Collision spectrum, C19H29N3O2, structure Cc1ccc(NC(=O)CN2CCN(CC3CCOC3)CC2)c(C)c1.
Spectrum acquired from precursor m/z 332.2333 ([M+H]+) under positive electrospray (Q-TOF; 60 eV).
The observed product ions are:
98.084, 100
70.065, 53
97.076, 27
83.061, 17
113.108, 13
111.092, 11
82.065, 6
168.125, 6
124.100, 5
110.097, 5
83.049, 4
153.139, 4
96.081, 4
84.080, 3
134.097, 3
183.149, 3
